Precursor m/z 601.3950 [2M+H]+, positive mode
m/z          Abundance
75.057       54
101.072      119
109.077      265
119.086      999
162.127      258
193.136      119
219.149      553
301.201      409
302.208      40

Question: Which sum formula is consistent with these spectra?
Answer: C17H24N4O
Question: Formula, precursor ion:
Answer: C34H49N8O2+
Question: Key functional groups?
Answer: urea, benzene ring, pyrazole
Question: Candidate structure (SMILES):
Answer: Cc1ccc(C(C)N(C)C(=O)NC(C)c2cnn(C)c2)cc1
Question: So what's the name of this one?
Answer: 1-methyl-3-[1-(1-methyl-1H-pyrazol-4-yl)ethyl]-1-[1-(4-methylphenyl)ethyl]urea
Question: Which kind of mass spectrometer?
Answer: Bruker timsTOF Pro 2
Question: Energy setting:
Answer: 40 eV
Question: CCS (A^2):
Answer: 253.2
